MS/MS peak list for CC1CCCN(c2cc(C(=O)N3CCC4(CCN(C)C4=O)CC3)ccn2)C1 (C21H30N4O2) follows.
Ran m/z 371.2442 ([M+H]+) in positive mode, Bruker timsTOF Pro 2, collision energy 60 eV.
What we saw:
+++ (30-100%): 133.0404 148.1128 175.1239
++ (5-30%): 78.0345 94.0657 98.0975 107.0618 121.0406 145.0772 147.0934 167.1187 173.1080
Collision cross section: 194.6
